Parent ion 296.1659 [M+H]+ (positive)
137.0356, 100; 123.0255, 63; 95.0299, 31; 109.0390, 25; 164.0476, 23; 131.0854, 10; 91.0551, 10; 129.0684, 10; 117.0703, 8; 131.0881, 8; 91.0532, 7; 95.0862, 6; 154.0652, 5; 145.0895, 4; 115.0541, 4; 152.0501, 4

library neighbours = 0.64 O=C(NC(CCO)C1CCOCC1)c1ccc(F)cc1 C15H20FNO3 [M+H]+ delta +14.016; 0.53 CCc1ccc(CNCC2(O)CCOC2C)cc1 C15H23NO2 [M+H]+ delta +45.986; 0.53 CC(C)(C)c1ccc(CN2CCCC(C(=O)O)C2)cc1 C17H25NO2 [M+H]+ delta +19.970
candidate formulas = C16H22FNO3 (+0.9 ppm), C13H23F2NO4 (-3.0 ppm), C14H21F4NO (+9.1 ppm); 18 CHNOPSFCl formulas within 10 ppm
formula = C16H22FNO3
smiles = CC(C)(CNC(=O)c1cccc(F)c1)C1(O)CCOCC1
name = 3-fluoro-N-[2-(4-hydroxyoxan-4-yl)-2-methylpropyl]benzamide
instrument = Bruker timsTOF Pro 2
collision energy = 40 eV
ccs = 167.9
